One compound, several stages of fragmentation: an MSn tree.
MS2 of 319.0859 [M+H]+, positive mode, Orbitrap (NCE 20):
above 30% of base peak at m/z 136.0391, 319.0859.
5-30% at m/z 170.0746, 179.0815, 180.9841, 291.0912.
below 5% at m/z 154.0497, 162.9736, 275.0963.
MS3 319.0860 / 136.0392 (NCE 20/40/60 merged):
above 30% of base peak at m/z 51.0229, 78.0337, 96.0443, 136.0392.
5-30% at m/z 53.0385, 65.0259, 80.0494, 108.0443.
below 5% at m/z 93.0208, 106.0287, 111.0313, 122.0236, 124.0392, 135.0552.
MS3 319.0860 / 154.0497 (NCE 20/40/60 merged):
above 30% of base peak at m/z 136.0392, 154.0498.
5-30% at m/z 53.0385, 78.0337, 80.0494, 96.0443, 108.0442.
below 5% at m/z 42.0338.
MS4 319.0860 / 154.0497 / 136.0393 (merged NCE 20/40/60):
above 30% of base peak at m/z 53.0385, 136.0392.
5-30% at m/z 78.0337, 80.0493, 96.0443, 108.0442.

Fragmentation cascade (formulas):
C14H15N4O3S+, minus C7H9N3OS gives C7H6NO2+
1. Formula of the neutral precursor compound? C14H14N4O3S
2. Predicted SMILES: COc1ncccc1C(=O)N1CCN(c2nccs2)C(=O)C1
